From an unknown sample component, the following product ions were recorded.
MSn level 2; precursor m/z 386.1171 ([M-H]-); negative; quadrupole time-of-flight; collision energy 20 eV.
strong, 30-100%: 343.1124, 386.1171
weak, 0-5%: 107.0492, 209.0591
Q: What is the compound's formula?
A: C19H21N3O4S
Q: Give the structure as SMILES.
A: Cc1ccc2c(c1)OC1(C)CC2NC(=O)N1Cc1ccc(S(N)(=O)=O)cc1
